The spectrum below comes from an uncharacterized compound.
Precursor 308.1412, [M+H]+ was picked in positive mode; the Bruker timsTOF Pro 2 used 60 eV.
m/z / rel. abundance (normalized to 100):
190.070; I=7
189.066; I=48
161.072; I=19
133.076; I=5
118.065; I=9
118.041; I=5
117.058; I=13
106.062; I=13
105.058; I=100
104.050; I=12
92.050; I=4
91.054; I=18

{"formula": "C15H18FN3O3", "groups": "amide; alcohol; urea; benzene ring; pyrrolidine", "smiles": "O=C1NCCN1c1ccc(C(=O)N2CC(F)CC2CO)cc1"}
